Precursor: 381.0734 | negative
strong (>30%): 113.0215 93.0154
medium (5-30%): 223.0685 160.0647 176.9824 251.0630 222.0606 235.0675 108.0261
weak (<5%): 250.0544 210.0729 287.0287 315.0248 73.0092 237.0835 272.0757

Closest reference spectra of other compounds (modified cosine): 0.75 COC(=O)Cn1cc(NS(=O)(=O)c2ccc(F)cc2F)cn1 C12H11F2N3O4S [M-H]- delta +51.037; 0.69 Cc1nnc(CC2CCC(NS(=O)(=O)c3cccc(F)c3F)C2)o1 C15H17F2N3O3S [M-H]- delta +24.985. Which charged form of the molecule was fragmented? [M-H]-. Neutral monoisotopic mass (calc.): 382.0799. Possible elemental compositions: C17H16F2N2O4S (+2.1 ppm), C13H20F5O3PS (+4.1 ppm), C19H15ClN4O3 (-6.8 ppm), C21H8F2N6 (+7.4 ppm), C15H16FN4O5P (-9.3 ppm); 191 CHNOPSFCl formulas within 10 ppm. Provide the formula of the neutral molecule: C17H16F2N2O4S. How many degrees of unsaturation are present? 10. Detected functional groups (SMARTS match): lactam, methoxy, aniline nitrogen, sulfonamide, benzene ring, aryl fluoride. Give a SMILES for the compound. COCN1C(=O)CCc2cc(NS(=O)(=O)c3ccc(F)cc3F)ccc21. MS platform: Bruker timsTOF Pro 2. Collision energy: 60 eV. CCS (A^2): 185.8.
